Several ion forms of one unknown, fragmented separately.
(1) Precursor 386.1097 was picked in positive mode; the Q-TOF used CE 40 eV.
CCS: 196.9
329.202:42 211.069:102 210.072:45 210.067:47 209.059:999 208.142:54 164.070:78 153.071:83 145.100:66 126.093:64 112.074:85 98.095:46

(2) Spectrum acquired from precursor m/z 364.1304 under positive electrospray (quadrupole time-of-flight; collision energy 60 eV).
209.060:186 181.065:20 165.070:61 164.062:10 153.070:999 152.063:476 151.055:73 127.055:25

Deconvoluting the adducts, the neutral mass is 363.1205 from 386.1097 as [M+Na]+, 363.1231 from 364.1304 as [M+H]+.
1. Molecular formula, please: C20H17N3O4
2. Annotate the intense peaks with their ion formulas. from the [M+H]+ precursor, 209.060 C14H9O2+, 165.070 C13H9+, 153.070 C12H9+, 152.063 C12H8+, 151.055 C12H7+
3. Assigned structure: Cc1c(C(=O)N2CCOCC2c2ncon2)oc2c1ccc1ccccc12
